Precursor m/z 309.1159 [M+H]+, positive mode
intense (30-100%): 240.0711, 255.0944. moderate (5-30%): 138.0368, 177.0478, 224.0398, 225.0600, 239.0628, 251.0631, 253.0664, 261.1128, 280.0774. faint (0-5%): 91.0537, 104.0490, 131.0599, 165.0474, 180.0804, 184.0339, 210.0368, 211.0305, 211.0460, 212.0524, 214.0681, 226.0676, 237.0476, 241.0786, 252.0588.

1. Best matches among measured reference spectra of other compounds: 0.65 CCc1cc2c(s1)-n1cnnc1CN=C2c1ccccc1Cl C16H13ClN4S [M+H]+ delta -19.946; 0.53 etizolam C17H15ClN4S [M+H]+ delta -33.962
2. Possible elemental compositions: C16H20O4S (+1.3 ppm), C19H17ClN2 (+1.9 ppm), C17H16N4S (-3.1 ppm); 23 CHNOPSFCl formulas within 5 ppm
3. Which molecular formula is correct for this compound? C17H16N4S
4. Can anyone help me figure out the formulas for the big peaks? 280.0774 C15H12N4S+; 225.0600 C14H11NS+; 214.0681 C13H12NS+; 210.0368 C13H8NS+; 177.0478 C9H9N2S+; 138.0368 C7H8NS+; 104.0490 C7H6N+
5. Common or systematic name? Deschloroetizolam
6. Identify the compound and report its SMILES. CCc1cc2c(s1)-n1c(C)nnc1CN=C2c1ccccc1
7. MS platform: Orbitrap ID-X
8. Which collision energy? NCE 60
